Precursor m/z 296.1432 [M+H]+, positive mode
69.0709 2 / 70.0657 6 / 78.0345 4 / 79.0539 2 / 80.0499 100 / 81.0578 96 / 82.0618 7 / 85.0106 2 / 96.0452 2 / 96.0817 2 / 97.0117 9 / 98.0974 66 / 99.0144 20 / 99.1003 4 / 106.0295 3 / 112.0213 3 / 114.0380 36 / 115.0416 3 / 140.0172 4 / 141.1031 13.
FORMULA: C14H21N3O2S
FRAGMENTS: 141.1031 C7H13N2O+, 114.0380 C5H8NS+, 99.0144 C4H5NS+, 98.0974 C6H12N+, 97.0117 C5H5S+, 81.0578 C5H7N+, 80.0499 C5H6N+, 70.0657 C4H8N+
NAME: 1-[(1-acetylpiperidin-4-yl)methyl]-3-(5-methylthiophen-2-yl)urea
SMILES: CC(=O)N1CCC(CNC(=O)Nc2ccc(C)s2)CC1
INSTRUMENT: Bruker timsTOF Pro 2
COLLISION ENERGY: 60 eV
CCS: 168.2
